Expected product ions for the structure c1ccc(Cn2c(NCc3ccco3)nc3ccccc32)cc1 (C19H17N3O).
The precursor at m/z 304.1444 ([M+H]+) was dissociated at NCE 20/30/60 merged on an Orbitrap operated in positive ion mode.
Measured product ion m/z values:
S above 30% of base peak	81.0332 [C5H5O+], 91.0540 [C7H7+], 304.1450 [C19H18N3O+]
M 5-30%	53.0385 [C4H5+]
W below 5%	171.0803, 213.0898 [C12H11N3O+], 222.1032 [C14H12N3+], 223.1104, 236.1185 [C15H14N3+]
